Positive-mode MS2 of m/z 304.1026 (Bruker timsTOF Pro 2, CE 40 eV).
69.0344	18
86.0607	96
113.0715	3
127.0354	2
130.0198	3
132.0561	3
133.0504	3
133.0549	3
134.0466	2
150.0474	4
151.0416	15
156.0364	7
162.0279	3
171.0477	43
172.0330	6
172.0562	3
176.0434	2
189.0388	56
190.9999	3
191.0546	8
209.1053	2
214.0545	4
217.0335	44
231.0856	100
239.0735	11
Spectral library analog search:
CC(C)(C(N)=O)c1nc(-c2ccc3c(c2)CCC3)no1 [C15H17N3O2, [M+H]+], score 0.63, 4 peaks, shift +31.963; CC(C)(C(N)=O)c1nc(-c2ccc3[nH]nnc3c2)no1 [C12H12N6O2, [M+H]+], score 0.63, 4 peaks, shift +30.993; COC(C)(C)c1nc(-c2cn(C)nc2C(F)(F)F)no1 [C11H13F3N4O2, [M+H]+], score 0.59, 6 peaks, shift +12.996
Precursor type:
[M+H]+
Which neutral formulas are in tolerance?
C12H16F2N3O2P (+1.7 ppm), C11H12F3N5O2 (+3.3 ppm), C11H15F2N5OS (-4.0 ppm), C13H13N5O4 (-4.7 ppm), C16H15ClFN3 (+4.9 ppm); 40 CHNOPSFCl formulas within 10 ppm
Top-ranked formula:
C11H12F3N5O2
Compound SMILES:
Cn1cc(-c2noc(C(C)(C)C(N)=O)n2)c(C(F)(F)F)n1
